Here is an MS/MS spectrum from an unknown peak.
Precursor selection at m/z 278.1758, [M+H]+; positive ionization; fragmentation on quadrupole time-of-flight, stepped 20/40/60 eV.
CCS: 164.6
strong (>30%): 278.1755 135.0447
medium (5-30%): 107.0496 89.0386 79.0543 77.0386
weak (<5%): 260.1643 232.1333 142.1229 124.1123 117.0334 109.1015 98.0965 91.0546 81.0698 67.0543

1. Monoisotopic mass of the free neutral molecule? 277.1678
2. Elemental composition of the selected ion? C16H24NO3+
3. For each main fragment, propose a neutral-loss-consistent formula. 135.0447 C8H7O2+, 107.0496 C7H7O+, 89.0386 C7H5+, 79.0543 C6H7+, 77.0386 C6H5+
4. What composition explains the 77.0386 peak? C6H5+
5. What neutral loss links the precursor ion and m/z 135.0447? C8H17NO
6. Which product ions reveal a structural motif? 91.0546 = benzyl/tropylium, 77.0386 = phenyl
7. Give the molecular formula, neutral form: C16H23NO3
8. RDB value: 6
9. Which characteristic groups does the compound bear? carboxylic acid; alcohol; tertiary amine; benzene ring; piperidine
10. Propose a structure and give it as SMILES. CC1CCCN(Cc2cccc(C(=O)O)c2)C1CCO
